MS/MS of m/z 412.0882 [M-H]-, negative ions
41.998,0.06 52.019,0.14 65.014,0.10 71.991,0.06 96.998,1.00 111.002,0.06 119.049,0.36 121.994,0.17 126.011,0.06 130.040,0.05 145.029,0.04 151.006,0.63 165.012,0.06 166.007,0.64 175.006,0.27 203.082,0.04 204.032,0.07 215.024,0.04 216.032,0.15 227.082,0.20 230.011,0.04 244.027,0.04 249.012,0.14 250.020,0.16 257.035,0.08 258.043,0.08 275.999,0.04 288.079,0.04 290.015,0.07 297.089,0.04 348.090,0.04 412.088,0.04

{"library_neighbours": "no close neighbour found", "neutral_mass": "413.0965", "candidate_formulas": "C9H20ClF3N7O4P (-0.1 ppm), C21H20ClN3O2S (-2.4 ppm), C10H25ClFN5O5S2 (-3.6 ppm); 102 CHNOPSFCl formulas within 5 ppm", "formula": "C21H20ClN3O2S", "diagnostic_ions": "41.998 = cyanate", "groups": "amide, methoxy, thioether, benzene ring, pyrazole, aryl chloride", "smiles": "O(C)c1ccc(CCC(=O)Nc2c3c(nn2-c2ccc(Cl)cc2)CSC3)cc1", "instrument": "Orbitrap ID-X", "collision_energy": "NCE 60"}
